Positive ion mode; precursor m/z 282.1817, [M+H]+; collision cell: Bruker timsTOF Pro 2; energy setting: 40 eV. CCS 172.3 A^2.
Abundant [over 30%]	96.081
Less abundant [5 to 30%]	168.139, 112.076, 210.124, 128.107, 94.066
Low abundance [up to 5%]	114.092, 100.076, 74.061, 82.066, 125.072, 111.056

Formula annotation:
C14H23N3O3
Canonical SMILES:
c1(OC2CN(CCOC3CCC3)CC2O)cnn(C)c1
